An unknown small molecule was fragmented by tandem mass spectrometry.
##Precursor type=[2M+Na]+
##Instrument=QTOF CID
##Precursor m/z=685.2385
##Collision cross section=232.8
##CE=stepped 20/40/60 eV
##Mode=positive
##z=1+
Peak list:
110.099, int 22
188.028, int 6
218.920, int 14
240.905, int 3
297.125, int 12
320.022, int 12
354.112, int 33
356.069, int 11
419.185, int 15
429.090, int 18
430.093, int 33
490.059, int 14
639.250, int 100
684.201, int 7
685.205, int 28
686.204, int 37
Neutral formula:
C18H21NO3S
Structure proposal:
CCc1ccccc1S(=O)(=O)NCC1CCOc2ccccc21
